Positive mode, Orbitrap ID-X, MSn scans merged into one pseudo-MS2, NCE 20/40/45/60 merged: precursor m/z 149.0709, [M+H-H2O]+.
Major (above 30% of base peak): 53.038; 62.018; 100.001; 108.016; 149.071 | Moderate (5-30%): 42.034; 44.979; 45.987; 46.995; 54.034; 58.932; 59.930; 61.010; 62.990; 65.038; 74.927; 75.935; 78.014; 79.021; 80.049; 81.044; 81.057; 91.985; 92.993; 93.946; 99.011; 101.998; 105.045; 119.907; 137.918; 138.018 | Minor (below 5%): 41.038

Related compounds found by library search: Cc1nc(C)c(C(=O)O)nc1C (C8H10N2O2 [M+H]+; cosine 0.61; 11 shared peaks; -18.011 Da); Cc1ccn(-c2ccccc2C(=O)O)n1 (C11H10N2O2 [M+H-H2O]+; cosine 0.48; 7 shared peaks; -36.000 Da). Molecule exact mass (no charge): 166.0742. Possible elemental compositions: C8H10N2O2 (-0.2 ppm). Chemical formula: C8H10N2O2. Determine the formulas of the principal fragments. 105.045 C6H5N2+; 81.044 C4H5N2+; 41.038 C3H5+. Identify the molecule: 5-cyclopropyl-1-methyl-1h-pyrazole-3-carboxylic acid. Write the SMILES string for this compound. Cn1nc(C(=O)O)cc1C1CC1.
